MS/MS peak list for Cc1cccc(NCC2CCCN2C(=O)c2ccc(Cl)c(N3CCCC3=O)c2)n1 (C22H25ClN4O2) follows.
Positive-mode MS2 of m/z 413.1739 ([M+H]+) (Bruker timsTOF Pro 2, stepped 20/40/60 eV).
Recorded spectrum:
Major, > 30 %: 158.0604 / 186.0554 / 222.0320 / 269.1290 / 395.1639 / 413.1749
Moderate, 5–30 %: 305.1056 / 359.1873
CCS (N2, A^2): 197.6
